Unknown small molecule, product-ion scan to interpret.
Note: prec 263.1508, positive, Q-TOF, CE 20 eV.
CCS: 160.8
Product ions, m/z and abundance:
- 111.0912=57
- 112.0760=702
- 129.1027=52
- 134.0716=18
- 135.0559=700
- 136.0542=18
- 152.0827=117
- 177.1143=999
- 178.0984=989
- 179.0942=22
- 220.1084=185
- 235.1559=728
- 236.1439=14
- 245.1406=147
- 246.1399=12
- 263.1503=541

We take [M+H]+, so the intact neutral weighs 263.1508 - 1.0073 = 262.1435 Da.
Accurate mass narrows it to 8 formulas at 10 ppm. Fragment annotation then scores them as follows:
C13H18N4O2 +2.1 ppm, 99%
C10H19FN4O3 -2.3 ppm, 40%
C11H23N2O3P -4.2 ppm, 23%
C12H23ClN2O2 -4.9 ppm, 21%
C8H19ClN8 +5.4 ppm, 43%
Assigning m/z 235.1559 as C12H19N4O+ works for C13H18N4O2; the same peak has no subformula in C8H19ClN8.
Consensus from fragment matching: C13H18N4O2 (+2.1 ppm error, RDBE 7).
My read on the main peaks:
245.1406 C13H17N4O+, loss of water (H2O)
235.1559 C12H19N4O+, loss of carbon monoxide (CO)
220.1084 C11H14N3O2+, loss of C2H5N
178.0984 C9H12N3O+, loss of C4H7NO
177.1143 C9H13N4+, loss of C4H6O2
152.0827 C7H10N3O+, loss of C6H9NO
135.0559 C7H7N2O+, loss of C6H12N2O
112.0760 C6H10NO+, loss of C7H9N3O
111.0912 C6H11N2+, loss of C7H8N2O2
Portions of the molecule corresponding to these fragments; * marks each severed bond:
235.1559 *NCCN(C(=O)c1n[nH]c2c1CCC2)C(*)(C)C
220.1084 *C(=O)C(C)(C)N(*)C(=O)c1n[nH]c2c1CCC2
178.0984 *CCN(*)C(=O)c1n[nH]c2c1CCC2
152.0827 *N(*)C(=O)c1n[nH]c2c1CCC2
Verdict: 4-{1H,4H,5H,6H-cyclopenta[c]pyrazole-3-carbonyl}-3,3-dimethylpiperazin-2-one, formula C13H18N4O2, SMILES CC1(C)C(=O)NCCN1C(=O)c1n[nH]c2c1CCC2.
Remember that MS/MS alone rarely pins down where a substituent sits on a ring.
